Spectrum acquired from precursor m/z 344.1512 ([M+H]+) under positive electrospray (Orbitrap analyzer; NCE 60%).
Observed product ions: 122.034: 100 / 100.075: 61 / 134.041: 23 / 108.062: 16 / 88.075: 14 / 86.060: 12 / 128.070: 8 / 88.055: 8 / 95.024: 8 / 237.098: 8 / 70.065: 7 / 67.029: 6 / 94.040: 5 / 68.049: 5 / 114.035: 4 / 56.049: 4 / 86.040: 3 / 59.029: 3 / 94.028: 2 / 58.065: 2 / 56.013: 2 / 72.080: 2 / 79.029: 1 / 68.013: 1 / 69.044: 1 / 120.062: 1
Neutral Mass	343.1456
Formula	C14H19F2N5O3
Precursor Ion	C14H20F2N5O3+
Fragments	134.041 C5H6F2NO+, 122.034 C5H4N3O+, 108.062 C4H8F2N+, 100.075 C5H10NO+, 88.075 C4H10NO+
Groups	amide, urea, morpholine, pyrrolidine, pyrazole
Smiles	O=C(Cn1cc(NC(=O)N2CCC(F)(F)C2)cn1)N1CCOCC1
